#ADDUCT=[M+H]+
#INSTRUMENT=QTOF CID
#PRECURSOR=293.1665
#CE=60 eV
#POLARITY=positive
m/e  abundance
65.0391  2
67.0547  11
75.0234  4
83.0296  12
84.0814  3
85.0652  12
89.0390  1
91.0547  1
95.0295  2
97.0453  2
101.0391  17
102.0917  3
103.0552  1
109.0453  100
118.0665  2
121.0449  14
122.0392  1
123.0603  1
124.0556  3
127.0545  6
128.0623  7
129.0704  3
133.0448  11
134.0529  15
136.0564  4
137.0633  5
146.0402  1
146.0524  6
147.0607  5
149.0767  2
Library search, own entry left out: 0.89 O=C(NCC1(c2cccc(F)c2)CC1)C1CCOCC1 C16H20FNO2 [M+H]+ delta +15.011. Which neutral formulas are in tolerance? C16H21FN2O2 (+1.8 ppm), C13H22F2N2O3 (-2.1 ppm), C9H18F2N8O (+7.1 ppm), C11H24N4O3S (+7.9 ppm); 14 CHNOPSFCl formulas within 10 ppm. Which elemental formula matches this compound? C16H21FN2O2. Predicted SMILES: O=C(NCC1(c2cccc(F)c2)CC1)NC1CCCOC1. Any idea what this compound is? 3-{[1-(3-fluorophenyl)cyclopropyl]methyl}-1-(oxan-3-yl)urea.
